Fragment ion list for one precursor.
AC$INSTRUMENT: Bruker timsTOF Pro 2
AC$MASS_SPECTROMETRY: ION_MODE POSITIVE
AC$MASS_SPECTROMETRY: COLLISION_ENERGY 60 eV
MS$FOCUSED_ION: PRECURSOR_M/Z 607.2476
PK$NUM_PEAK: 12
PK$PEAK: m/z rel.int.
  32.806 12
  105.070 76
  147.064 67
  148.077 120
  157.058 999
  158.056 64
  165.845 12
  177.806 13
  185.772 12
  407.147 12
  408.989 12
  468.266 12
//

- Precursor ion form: [2M+H]+
- Elemental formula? C13H16F3N3O2
- Proposed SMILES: O=C(CNC(=O)NCCc1ccccc1)NCC(F)(F)F
- Structure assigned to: 2-{[(2-phenylethyl)carbamoyl]amino}-N-(2,2,2-trifluoroethyl)acetamide
